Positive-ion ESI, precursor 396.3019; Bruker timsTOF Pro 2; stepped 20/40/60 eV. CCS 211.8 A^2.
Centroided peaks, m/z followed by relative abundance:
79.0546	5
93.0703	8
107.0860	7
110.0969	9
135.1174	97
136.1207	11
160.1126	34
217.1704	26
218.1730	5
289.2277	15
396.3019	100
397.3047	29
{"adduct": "[M+H]+", "formula": "C25H37N3O", "smiles": "c1cccc(C)c1NC1CCN(C(C)C(=O)NC23CC4CC(CC(C4)C2)C3)CC1"}
